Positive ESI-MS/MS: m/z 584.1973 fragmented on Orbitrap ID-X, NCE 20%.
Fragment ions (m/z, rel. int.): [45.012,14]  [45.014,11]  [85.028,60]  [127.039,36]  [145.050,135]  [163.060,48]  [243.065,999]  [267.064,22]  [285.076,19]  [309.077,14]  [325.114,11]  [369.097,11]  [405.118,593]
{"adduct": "[M+NH4]+", "formula": "C26H30O14", "smiles": "OCC1OC(Oc2cc(O)cc(-c3cc4ccc(OC5OC(CO)C(O)C(O)C5O)cc4o3)c2)C(O)C(O)C1O", "name": "Mulberroside F", "main_genus": "Morus"}
